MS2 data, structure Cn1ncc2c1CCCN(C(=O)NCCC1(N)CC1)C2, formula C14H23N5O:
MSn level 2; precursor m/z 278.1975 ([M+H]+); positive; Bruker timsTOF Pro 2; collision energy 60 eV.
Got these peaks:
80.0500,4% | 82.0657,3%
83.0605,3% | 84.0811,25%
94.0530,2% | 95.0609,7%
109.0766,100% | 123.0925,3%
